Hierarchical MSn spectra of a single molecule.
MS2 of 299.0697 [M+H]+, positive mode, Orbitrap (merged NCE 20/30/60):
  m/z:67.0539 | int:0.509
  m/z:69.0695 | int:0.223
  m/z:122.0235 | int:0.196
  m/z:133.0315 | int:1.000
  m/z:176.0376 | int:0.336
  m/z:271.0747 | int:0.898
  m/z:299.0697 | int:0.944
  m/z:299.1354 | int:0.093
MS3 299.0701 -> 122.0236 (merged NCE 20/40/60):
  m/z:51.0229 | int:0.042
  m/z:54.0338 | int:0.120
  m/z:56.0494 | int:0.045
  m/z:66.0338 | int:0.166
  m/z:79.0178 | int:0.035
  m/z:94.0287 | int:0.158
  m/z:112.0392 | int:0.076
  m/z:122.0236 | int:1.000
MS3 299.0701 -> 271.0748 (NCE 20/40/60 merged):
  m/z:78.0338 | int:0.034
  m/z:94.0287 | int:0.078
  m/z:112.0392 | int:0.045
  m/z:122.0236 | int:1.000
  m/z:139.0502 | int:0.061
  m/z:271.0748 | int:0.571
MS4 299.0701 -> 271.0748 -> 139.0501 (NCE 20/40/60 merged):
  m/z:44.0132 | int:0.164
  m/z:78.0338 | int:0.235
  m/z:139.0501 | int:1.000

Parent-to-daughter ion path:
C12H15N2O5S+ -(C6H11NO3S)-> C6H4NO2+
C12H15N2O5S+ -(CO)-> C11H15N2O4S+ -(C5H8O2S)-> C6H7N2O2+
From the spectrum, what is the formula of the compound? C12H14N2O5S
Structure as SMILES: C1(NC(=O)c2ccc(C(=O)O)nc2)CCCS(=O)(=O)C1
What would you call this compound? 5-[(1,1-dioxo-1lambda6-thian-3-yl)carbamoyl]pyridine-2-carboxylic acid
